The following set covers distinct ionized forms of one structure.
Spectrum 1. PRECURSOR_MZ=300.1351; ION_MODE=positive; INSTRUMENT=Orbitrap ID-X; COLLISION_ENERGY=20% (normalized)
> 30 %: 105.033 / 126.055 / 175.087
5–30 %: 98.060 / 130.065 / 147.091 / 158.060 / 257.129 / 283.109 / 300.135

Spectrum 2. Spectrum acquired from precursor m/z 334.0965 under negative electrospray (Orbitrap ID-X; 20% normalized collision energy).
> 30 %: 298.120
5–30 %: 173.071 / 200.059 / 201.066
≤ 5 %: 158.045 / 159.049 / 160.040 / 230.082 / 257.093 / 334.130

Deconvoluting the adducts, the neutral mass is 299.1278 from 300.1351 as [M+H]+; 299.1271 from 334.0965 as [M+Cl]-.
Elemental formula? C16H17N3O3
Label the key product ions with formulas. from the [M+H]+ precursor, 257.129 C15H17N2O2+; 175.087 C10H11N2O+; 158.060 C10H8NO+; 126.055 C6H8NO2+; 98.060 C5H8NO+
2D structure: Cc1noc(-c2ccccc2)c1NC(=O)C1CCNC(=O)C1
